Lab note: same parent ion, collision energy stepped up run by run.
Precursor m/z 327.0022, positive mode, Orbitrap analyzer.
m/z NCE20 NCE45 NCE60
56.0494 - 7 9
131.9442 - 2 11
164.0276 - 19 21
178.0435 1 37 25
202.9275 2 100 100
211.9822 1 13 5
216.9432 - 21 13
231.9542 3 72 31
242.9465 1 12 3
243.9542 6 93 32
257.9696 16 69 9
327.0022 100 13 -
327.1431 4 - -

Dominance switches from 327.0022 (C10H12BrN6S+) to 202.9275 (C5H4BrN2S+) across the collision energy range.
Q: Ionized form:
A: [M+H]+
Q: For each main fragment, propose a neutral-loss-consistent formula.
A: 257.9696 C8H9BrN3S+, 243.9542 C7H7BrN3S+, 242.9465 C7H6BrN3S+, 231.9542 C6H7BrN3S+, 216.9432 C6H6BrN2S+, 211.9822 C7H7BrN3+, 202.9275 C5H4BrN2S+, 178.0435 C8H8N3S+
Q: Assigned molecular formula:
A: C10H11BrN6S
Q: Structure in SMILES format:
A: CSc1ncc(Br)c(N2CC(n3nccn3)C2)n1
Q: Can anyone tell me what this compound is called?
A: 5-bromo-2-(methylsulfanyl)-4-[3-(2H-1,2,3-triazol-2-yl)azetidin-1-yl]pyrimidine
